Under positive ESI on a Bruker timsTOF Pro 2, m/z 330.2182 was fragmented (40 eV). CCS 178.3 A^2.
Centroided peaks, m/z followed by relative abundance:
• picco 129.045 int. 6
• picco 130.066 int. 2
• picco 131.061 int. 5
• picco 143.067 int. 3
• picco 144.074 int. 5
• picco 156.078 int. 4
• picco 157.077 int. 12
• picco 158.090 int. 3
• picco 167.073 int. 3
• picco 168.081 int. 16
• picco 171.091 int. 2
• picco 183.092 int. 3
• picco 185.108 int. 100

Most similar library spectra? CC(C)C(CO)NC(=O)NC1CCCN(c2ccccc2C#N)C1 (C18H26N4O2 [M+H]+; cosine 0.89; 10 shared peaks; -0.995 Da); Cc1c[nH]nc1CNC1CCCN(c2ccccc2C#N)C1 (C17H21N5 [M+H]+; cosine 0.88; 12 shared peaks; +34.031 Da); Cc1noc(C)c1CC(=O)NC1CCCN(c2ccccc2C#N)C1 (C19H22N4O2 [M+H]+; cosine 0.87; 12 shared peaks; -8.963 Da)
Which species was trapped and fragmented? [M+H]+
What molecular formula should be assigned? C19H27N3O2
Composition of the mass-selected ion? C19H28N3O2+
Key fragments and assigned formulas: 185.108 C12H13N2+; 168.081 C12H10N+; 157.077 C10H9N2+; 131.061 C8H7N2+; 129.045 C8H5N2+
Name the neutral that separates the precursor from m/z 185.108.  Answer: C7H15NO2
Proposed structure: COC1(CNC2CCCN(c3ccccc3C#N)C2)CCOCC1
Substance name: 2-(3-{[(4-methoxyoxan-4-yl)methyl]amino}piperidin-1-yl)benzonitrile
